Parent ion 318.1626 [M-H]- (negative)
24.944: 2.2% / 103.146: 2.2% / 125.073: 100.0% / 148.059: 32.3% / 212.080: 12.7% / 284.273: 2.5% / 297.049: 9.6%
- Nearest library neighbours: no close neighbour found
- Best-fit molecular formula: C17H22FN3O2
- Rings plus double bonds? 8
- SMILES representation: COC1CC(C(=O)NCCc2c[nH]c3cc(F)ccc23)N(C)C1
- Instrument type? Bruker timsTOF Pro 2
- CE: 40 eV
- CCS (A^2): 182.3
